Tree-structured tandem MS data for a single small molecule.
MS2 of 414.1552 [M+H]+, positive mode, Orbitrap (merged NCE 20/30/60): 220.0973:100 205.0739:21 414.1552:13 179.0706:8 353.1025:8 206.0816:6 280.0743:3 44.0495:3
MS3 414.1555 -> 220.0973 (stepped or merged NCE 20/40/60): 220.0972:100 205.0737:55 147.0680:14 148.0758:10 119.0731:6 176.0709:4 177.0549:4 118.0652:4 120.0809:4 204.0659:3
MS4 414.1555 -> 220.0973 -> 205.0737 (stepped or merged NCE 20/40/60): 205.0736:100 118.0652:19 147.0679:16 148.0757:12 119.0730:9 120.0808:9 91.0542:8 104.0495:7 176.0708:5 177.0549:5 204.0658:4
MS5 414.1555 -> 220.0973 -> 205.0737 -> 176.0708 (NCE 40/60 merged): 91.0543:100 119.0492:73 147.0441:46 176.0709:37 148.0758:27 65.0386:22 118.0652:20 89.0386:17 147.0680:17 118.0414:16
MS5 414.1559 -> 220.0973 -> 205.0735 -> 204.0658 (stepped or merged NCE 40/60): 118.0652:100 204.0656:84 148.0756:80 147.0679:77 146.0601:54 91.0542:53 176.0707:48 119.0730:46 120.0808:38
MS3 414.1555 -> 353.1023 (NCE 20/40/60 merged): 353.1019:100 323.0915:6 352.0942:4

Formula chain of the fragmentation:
C22H24NO7+ -(C10H10O4)-> C12H14NO3+ -(CH3)-> C11H11NO3+ -(CHO)-> C10H10NO2+
C22H24NO7+ -(C10H10O4)-> C12H14NO3+ -(CH3)-> C11H11NO3+ -(H)-> C11H10NO3+
C22H24NO7+ -(C2H7NO)-> C20H17O6+
- What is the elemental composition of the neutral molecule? C22H23NO7
- 2D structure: COc1ccc2c(c1OC)C(=O)OC2C1c2c(cc3c(c2OC)OCO3)CCN1C
- Name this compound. noscapine
